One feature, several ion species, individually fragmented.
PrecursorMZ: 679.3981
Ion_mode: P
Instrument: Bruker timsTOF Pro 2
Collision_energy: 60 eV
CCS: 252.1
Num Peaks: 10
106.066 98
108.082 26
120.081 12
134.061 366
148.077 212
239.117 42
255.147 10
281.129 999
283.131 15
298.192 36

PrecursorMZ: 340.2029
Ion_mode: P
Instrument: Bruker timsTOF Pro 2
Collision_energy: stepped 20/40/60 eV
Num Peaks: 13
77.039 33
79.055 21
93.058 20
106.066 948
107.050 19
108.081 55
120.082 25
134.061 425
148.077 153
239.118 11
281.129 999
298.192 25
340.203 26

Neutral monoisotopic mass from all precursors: 339.1954 from 679.3981 as [2M+H]+, 339.1956 from 340.2029 as [M+H]+.
So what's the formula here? C20H25N3O2. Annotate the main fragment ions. from the [M+H]+ precursor, 281.129 C17H17N2O2+; 148.077 C9H10NO+; 134.061 C8H8NO+; 108.081 C7H10N+; 106.066 C7H8N+. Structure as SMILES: CC(=O)Nc1ccc(CNc2ccc(C(=O)NC(C)C)c(C)c2)cc1.
